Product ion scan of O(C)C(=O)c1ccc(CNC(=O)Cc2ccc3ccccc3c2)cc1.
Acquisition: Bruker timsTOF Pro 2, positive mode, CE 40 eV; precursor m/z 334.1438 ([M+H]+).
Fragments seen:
77.0390	3
91.0548	4
118.0421	4
121.0656	100
141.0705	17
149.0607	90
229.1012	3
Collision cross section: 189.4
